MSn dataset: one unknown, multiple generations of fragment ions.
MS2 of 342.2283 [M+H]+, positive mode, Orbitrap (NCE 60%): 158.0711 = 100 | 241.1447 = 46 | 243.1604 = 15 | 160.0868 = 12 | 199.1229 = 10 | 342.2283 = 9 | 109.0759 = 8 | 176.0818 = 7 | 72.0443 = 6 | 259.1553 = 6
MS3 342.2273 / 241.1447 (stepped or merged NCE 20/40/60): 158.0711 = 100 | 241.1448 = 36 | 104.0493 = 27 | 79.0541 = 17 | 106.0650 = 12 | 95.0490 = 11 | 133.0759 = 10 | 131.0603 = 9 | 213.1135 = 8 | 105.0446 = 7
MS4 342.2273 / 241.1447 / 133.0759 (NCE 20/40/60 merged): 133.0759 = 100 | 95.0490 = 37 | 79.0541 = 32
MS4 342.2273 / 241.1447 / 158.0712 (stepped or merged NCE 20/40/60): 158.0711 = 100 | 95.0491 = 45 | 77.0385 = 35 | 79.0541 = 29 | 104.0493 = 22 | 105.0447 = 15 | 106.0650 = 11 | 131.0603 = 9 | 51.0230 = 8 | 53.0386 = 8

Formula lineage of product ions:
C19H28N5O+, minus C5H11NO gives C14H17N4+, minus C5H9N gives C9H8N3+
1. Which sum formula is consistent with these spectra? C19H27N5O
2. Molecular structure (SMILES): CCN(CC)C(=O)c1nc(N2CCCCC2)c2c(C)cc(C)nc2n1
3. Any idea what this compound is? N,N-DIETHYL-5,7-DIMETHYL-4-(PIPERIDIN-1-YL)PYRIDO[2,3-D]PYRIMIDINE-2-CARBOXAMIDE
